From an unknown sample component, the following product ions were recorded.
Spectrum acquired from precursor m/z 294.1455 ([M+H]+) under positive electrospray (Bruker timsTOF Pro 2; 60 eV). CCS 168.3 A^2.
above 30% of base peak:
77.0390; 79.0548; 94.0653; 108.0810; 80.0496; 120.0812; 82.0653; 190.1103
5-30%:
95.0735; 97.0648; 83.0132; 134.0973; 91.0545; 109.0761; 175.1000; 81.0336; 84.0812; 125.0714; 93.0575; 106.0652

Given [M+H]+, one obtains M = 294.1455 - 1.0073 = 293.1382 Da.
There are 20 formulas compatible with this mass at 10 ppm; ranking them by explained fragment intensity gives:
C14H19N3O4 +2.3 ppm, 100%
C8H20N7O3P +5.8 ppm, 100%
C15H15N7 -2.3 ppm, 96%
Result: C14H19N3O4 (+2.3 ppm, RDBE 7). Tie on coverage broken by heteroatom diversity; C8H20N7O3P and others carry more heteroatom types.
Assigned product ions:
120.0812 C8H10N+, loss of C6H10N2O4
108.0810 C7H10N+, loss of C7H10N2O4
97.0648 C6H9O+, loss of C8H11N3O3
95.0735 C6H9N+, loss of C8H11N2O4
94.0653 C6H8N+, loss of C8H12N2O4
82.0653 C5H8N+, loss of C9H12N2O4
80.0496 C5H6N+, loss of C9H14N2O4
79.0548 C6H7+, loss of C8H13N3O4
77.0390 C6H5+, loss of C8H15N3O4
Annotated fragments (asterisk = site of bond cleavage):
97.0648 *C1C2CCCOC12
82.0653 *C1CCN(*)CC1
80.0496 *C1CCN(*)CC1
It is 5-(1-{2-oxabicyclo[4.1.0]heptane-7-carbonyl}piperidin-4-yl)-2,3-dihydro-1,3,4-oxadiazol-2-one, C14H19N3O4; SMILES string O=C(C1C2CCCOC21)N1CCC(c2n[nH]c(=O)o2)CC1.
